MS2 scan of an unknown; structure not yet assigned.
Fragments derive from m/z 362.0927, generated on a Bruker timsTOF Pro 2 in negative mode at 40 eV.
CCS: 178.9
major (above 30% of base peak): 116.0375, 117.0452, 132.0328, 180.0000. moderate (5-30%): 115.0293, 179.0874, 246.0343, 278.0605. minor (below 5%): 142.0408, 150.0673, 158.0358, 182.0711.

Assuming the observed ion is [M-H]-, M is 362.0927 + 1.0073 = 363.1000 Da.
Neutral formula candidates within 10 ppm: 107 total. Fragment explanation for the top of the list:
C15H17N5O4S -0.4 ppm, 100%
C15H14F5N3O2 -1.8 ppm, 100%
C10H18ClN9O2S +1.9 ppm, 100%
C14H15FN7O2P -2.5 ppm, 100%
Equally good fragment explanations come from C15H17N5O4S and C15H14F5N3O2. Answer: C15H17N5O4S, with -0.4 ppm error and RDBE 10.
The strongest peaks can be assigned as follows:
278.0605 C12H12N3O3S-, loss of C3H4N2O
246.0343 C11H8N3O2S-, loss of C4H8N2O2
117.0452 C7H5N2-, loss of C8H11N3O4S
115.0293 C7H3N2-, loss of C8H13N3O4S
Solution: 5-[(2R,4S)-4-methoxy-1-{1H-pyrrolo[2,3-b]pyridine-3-sulfonyl}pyrrolidin-2-yl]-3-methyl-1,2,4-oxadiazole (C15H17N5O4S), SMILES COC1CC(c2nc(C)no2)N(S(=O)(=O)c2c[nH]c3ncccc23)C1.
